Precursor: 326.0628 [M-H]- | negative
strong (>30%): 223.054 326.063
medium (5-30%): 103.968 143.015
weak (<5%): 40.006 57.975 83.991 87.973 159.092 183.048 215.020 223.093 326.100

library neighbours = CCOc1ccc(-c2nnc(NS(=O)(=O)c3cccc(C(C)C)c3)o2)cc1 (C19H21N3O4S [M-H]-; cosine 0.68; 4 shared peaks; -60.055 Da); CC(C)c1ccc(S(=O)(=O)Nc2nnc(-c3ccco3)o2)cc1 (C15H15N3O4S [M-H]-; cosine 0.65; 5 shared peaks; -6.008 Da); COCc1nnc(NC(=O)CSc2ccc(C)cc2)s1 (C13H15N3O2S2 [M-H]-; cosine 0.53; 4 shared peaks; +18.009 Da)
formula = C13H17N3O3S2
smiles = C(OC)c1nnc(NS(=O)(=O)c2c(C)cc(C)cc2C)s1
name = N-[5-(methoxymethyl)-1,3,4-thiadiazol-2-yl]-2,4,6-trimethylbenzenesulfonamide
instrument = Orbitrap ID-X
collision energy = merged NCE 20/45/60
